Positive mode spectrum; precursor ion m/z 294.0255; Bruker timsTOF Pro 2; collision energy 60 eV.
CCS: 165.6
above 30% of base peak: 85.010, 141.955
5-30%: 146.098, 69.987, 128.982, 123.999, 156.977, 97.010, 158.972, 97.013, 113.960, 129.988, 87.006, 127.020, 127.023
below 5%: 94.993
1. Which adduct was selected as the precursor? [M+H]+
2. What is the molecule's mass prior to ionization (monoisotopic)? 293.0180
3. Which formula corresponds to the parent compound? C13H11NO3S2
4. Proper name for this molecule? 4-[3-(methylsulfanyl)thiophene-2-amido]benzoic acid
5. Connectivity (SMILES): CSc1ccsc1C(=O)Nc1ccc(C(=O)O)cc1
